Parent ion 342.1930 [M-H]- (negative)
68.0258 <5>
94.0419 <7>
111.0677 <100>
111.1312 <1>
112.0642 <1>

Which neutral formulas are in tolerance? C14H30FNO7 (-1.0 ppm), C18H25N5O2 (-1.6 ppm), C15H31F2NO3S (+2.9 ppm), C17H30ClN3O2 (-6.9 ppm); 28 CHNOPSFCl formulas within 10 ppm. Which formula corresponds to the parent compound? C18H25N5O2. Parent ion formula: C18H24N5O2-. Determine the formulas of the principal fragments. 111.0677 C4H7N4-, 94.0419 C4H4N3-, 68.0258 C2H2N3-. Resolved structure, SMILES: CC(NC(=O)NCc1ccc(OC2CCCCC2)cc1)c1nc[nH]n1. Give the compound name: 1-{[4-(cyclohexyloxy)phenyl]methyl}-3-[1-(1H-1,2,4-triazol-3-yl)ethyl]urea. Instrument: Bruker timsTOF Pro 2. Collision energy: 40 eV. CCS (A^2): 193.3.
